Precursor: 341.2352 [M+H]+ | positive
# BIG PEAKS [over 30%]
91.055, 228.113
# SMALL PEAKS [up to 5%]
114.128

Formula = C20H28N4O
Groups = urea, benzene ring, piperidine, imidazole
Smiles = CC1CCCN(C(=O)NCCc2nccn2Cc2ccccc2)C1C
Instrument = Bruker timsTOF Pro 2
Collision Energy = 40 eV
